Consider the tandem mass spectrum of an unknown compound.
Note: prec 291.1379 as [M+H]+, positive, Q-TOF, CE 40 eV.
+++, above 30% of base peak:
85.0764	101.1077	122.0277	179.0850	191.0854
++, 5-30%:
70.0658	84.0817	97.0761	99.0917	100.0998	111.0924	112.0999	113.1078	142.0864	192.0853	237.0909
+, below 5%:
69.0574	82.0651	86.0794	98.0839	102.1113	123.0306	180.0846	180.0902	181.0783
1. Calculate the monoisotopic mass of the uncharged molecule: 290.1300
2. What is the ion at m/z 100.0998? C5H12N2+
3. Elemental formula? C12H22N2O4S
4. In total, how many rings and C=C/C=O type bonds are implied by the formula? 3
5. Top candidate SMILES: CC1CN(C(=O)COCC2CC2)CCN1S(C)(=O)=O
